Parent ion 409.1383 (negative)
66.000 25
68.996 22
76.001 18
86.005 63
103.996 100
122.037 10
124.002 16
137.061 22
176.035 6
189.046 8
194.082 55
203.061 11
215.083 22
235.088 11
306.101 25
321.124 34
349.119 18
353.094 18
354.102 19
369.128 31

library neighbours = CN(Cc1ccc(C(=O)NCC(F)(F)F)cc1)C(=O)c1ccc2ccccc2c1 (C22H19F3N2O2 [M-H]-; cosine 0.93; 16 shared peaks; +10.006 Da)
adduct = [M-H]-
neutral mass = 410.1453
candidate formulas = C20H21F3N2O4 (+0.6 ppm), C18H26F4N2S2 (-4.3 ppm), C10H20ClF5N10 (-6.2 ppm), C14H30Cl2F2N4OS (-7.2 ppm), C17H23ClF4N4O (-9.9 ppm); 179 CHNOPSFCl formulas within 10 ppm
formula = C20H21F3N2O4
smiles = COc1cc(OC)cc(C(=O)N(C)Cc2ccc(C(=O)NCC(F)(F)F)cc2)c1
instrument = Bruker timsTOF Pro 2
collision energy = 40 eV
ccs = 200.5
